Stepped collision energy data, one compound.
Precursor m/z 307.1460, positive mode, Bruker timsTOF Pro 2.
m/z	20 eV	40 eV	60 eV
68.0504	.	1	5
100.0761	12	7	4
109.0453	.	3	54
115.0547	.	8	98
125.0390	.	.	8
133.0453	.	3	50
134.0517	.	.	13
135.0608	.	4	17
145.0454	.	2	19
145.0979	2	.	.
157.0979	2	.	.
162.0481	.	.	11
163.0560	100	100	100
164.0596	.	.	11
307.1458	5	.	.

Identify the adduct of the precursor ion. [M+H]+. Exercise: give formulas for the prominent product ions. 163.0560 C10H8FO+; 162.0481 C10H7FO+; 145.0454 C10H6F+; 135.0608 C9H8F+; 133.0453 C9H6F+; 115.0547 C9H7+; 109.0453 C7H6F+; 100.0761 C5H10NO+. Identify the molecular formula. C16H19FN2O3. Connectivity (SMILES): COC1CNC(C(=O)NCc2oc3ccc(F)cc3c2C)C1. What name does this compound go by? (2S,4S)-N-[(5-fluoro-3-methyl-1-benzofuran-2-yl)methyl]-4-methoxypyrrolidine-2-carboxamide.
